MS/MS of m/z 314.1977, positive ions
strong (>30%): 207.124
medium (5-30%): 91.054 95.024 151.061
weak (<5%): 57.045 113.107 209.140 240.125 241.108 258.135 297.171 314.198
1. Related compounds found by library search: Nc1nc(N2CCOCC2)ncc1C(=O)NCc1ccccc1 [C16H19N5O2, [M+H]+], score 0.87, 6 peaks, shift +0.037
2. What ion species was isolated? [M+H]+
3. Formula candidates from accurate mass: C17H23N5O (+0.5 ppm), C17H31NS2 (+2.0 ppm), C12H23F4N5 (+4.7 ppm); 9 CHNOPSFCl formulas within 5 ppm
4. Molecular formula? C17H23N5O
5. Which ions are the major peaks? 258.135 C13H16N5O+, 207.124 C10H15N4O+, 151.061 C6H7N4O+, 91.054 C7H7+
6. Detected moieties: amide, benzene ring, pyrimidine
7. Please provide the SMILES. CCCCN(C)c1ncc(C(=O)NCc2ccccc2)c(N)n1
8. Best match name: 4-AMINO-N-BENZYL-2-[BUTYL(METHYL)AMINO]PYRIMIDINE-5-CARBOXAMIDE
9. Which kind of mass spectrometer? Orbitrap ID-X
10. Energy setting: 45% (normalized)
